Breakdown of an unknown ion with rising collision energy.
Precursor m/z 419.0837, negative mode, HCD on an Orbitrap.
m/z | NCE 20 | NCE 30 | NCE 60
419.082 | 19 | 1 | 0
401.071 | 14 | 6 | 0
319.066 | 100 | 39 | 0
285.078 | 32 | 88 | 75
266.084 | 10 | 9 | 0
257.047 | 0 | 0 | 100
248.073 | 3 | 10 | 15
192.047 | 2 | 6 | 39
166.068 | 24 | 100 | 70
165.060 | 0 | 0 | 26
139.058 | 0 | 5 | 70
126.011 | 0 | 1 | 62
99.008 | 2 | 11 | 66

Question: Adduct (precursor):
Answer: [M-H]-
Question: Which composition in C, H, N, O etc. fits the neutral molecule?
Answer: C20H21ClN2O4S
Question: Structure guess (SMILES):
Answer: CC1CCc2c(sc(NC(=O)CCC(=O)O)c2C(=O)Nc2ccc(Cl)cc2)C1
